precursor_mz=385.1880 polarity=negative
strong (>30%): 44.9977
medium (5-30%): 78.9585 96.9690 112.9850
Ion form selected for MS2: [M+HCOO]-
Anyone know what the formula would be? C19H24N4O2
Chemical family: Benzenoids / Phenol ethers
Suggested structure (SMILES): N=C(N)c1ccc(OCCCCCOc2ccc(C(=N)N)cc2)cc1
Structure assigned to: pentamidine
Instrument: Orbitrap ID-X
CE: NCE 20
